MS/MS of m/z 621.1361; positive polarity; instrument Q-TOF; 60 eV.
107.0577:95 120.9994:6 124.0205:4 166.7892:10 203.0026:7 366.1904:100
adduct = [2M+Na]+
formula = C12H14FN3O3S
precursor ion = C24H28F2N6NaO6S2+
fragments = 107.0577 C4H8N2Na+
groups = sulfonamide, benzene ring, aryl fluoride
smiles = Cc1cccc(F)c1S(=O)(=O)Nc1nnc(C(C)C)o1
